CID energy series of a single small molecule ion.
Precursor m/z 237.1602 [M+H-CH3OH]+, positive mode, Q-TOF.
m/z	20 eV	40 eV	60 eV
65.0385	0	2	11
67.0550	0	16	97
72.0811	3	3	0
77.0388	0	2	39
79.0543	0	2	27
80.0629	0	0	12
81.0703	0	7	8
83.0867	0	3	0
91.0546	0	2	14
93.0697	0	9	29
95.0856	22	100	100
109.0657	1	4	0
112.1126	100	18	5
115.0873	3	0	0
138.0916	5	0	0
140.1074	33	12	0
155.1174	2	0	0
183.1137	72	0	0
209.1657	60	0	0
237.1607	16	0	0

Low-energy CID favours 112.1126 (C7H14N+), whereas high-energy CID favours 95.0856 (C7H11+).
Q: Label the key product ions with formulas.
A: 209.1657 C12H21N2O+; 183.1137 C9H15N2O2+; 140.1074 C8H14NO+; 112.1126 C7H14N+; 95.0856 C7H11+; 93.0697 C7H9+; 91.0546 C7H7+; 80.0629 C6H8+
Q: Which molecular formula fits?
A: C14H24N2O3
Q: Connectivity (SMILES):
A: C=CC(C)NC(=O)NCC1(C(=O)OC)CCCCC1
